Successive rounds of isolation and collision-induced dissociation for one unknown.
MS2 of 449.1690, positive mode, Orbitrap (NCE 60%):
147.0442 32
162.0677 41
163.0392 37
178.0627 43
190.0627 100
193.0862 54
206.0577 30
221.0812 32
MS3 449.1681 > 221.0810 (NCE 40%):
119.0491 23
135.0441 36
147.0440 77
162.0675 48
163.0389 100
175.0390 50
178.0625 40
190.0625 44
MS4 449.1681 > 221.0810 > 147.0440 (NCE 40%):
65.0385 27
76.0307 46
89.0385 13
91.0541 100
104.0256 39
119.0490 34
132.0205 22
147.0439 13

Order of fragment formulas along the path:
C23H24F3N2O4+ -(C11H11F3N2)-> C12H13O4+ -(C3H6O2)-> C9H7O2+
1. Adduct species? [M+H]+
2. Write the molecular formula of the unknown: C23H23F3N2O4
3. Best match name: TG6-10-1
4. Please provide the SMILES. FC(F)(F)c1cc2ccccc2n1CCNC(=O)C=Cc1cc(OC)c(OC)c(OC)c1
